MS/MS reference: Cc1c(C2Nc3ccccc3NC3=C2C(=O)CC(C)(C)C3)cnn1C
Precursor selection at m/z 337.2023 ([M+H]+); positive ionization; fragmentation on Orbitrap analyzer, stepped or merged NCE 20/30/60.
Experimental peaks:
mz: [133.0760, 157.0761, 185.0710, 241.1336]
y: [2, 8, 40, 100]
assignment: ["C8H9N2+", "C10H9N2+", "C11H9N2O+", "C15H17N2O+"]
